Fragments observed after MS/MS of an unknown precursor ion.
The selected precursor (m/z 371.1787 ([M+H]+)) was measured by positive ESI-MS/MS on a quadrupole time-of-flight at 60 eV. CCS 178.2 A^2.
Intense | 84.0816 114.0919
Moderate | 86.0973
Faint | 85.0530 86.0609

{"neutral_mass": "370.1704", "precursor_ion": "C18H25F2N2O4+", "fragments": "114.0919 C6H12NO+; 86.0973 C5H12N+; 84.0816 C5H10N+", "formula": "C18H24F2N2O4", "rdbe": "7", "groups": "amide, tertiary amine, benzene ring, morpholine", "smiles": "CCN1CCOCC1C(=O)N1CCOC(c2cccc(OC(F)F)c2)C1", "name": "2-[3-(difluoromethoxy)phenyl]-4-(4-ethylmorpholine-3-carbonyl)morpholine"}
